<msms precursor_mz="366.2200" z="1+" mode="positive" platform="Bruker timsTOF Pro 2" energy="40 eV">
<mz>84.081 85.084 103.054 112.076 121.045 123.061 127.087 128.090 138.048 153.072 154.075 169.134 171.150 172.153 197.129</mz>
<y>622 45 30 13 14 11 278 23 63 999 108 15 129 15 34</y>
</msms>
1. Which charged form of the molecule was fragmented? [M+H]+
2. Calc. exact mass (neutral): 365.2115
3. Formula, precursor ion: C19H29FN3O3+
4. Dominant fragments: 171.150 C9H19N2O+; 153.072 C9H10FO+; 127.087 C6H11N2O+; 84.081 C5H10N+
5. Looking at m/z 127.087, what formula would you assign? C6H11N2O+
6. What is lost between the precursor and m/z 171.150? C10H10FNO2
7. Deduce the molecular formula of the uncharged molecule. C19H28FN3O3
8. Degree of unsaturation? 7
9. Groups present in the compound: methoxy; tertiary amine; urea; benzene ring; morpholine; pyrrolidine; aryl fluoride
10. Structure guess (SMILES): COc1ccc(C(C)NC(=O)N2CCCC2CN2CCOCC2)cc1F
